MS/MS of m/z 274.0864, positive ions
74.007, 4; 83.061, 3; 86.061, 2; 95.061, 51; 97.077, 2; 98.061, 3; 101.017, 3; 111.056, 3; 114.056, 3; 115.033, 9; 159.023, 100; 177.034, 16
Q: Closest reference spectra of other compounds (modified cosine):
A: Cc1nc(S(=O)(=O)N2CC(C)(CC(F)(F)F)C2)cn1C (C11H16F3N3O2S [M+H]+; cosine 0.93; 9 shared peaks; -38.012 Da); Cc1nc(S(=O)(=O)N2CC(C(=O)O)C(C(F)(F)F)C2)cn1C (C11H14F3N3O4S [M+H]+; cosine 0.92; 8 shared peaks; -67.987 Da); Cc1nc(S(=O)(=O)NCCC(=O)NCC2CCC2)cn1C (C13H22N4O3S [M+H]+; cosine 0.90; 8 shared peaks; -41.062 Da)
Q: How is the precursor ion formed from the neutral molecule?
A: [M+H]+
Q: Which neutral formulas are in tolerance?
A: C10H15N3O4S (+2.9 ppm), C9H17ClFNO5 (+4.4 ppm), C12H13F2NO4 (-7.8 ppm); 36 CHNOPSFCl formulas within 10 ppm
Q: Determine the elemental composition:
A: C10H15N3O4S
Q: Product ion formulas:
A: 159.023 C5H7N2O2S+; 115.033 C4H7N2S+; 95.061 C5H7N2+
Q: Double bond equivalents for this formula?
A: 5
Q: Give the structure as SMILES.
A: Cc1nc(S(=O)(=O)N2CCC(C(=O)O)C2)cn1C
Q: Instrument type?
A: Bruker timsTOF Pro 2
Q: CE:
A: 40 eV
Q: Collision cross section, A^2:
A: 156.5
